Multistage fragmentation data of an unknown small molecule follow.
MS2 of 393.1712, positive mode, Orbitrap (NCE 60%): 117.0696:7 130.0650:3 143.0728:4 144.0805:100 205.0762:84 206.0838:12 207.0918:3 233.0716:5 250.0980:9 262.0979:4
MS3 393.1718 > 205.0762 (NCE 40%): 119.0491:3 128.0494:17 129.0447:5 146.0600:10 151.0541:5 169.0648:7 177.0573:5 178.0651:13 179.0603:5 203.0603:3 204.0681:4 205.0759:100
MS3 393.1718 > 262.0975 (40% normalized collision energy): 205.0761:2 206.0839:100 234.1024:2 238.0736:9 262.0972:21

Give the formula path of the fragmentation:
C25H21N4O+ -(C11H12N2O)-> C14H9N2+
C25H21N4O+ -(C9H9N)-> C16H12N3O+
{"adduct": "[M+H]+", "formula": "C25H20N4O", "smiles": "O=C(NCCc1c[nH]c2ccccc12)c1cc(-c2cccnc2)nc2ccccc12"}
